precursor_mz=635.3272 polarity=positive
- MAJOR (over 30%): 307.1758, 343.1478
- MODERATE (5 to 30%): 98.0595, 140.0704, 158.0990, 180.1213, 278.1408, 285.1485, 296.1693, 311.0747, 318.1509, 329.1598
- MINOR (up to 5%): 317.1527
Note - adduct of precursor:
[2M+Na]+
What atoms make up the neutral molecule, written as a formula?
C15H22N4O3
Report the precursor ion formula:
C30H44N8NaO6+
Tentative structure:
C1OCC2C1N(C(=O)NCc1noc(C3CC3)n1)CC2(C)C
Instrument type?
Bruker timsTOF Pro 2
Energy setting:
stepped 20/40/60 eV
Collision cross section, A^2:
240.6
